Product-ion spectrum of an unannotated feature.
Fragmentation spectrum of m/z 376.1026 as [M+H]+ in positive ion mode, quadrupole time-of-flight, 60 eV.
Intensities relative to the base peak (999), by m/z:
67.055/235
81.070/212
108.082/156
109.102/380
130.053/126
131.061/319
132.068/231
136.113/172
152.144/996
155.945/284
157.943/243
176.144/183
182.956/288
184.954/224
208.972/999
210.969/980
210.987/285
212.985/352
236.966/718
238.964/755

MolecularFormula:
C18H22BrN3O
Groups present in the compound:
tertiary amine; pyridine; piperidine; pyrimidine; aryl bromide
Best-matching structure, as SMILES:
O=c1cc(CN2CCC3CCCCC3C2)nc2ccc(Br)cn12
